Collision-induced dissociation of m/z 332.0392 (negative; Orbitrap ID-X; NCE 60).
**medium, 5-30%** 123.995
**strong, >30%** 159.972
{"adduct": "[M-H]-", "candidate_formulas": "C13H10F3NO6 (+1.4 ppm), C13H17Cl2N3OS (-1.4 ppm), C10H11F4NO7 (-2.1 ppm), C9H12FN7O2S2 (-4.0 ppm), C9H18ClFN3O3PS (-4.3 ppm); 43 CHNOPSFCl formulas within 5 ppm", "formula": "C13H17Cl2N3OS", "precursor_ion": "C13H16Cl2N3OS-", "fragments": "123.995 C6H3ClN-", "smiles": "S=C(NCCN1CCOCC1)Nc1ccc(Cl)c(Cl)c1"}
